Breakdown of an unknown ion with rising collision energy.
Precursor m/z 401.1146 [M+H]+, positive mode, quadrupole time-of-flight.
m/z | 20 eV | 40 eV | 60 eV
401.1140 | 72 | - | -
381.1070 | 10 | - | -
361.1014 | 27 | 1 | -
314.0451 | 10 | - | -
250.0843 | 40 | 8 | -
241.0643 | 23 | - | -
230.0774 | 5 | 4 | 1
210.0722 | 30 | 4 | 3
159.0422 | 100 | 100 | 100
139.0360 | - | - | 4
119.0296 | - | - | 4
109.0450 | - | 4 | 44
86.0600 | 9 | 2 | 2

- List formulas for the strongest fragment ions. 361.1014 C18H18FN2O3S+; 250.0843 C14H11F3N+; 241.0643 C10H13N2O3S+; 159.0422 C8H6F3+; 109.0450 C7H6F+
- What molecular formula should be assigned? C18H19F3N2O3S
- Putative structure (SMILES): O=S(=O)(c1cccc(NCc2ccccc2C(F)(F)F)c1)N1CCOCC1
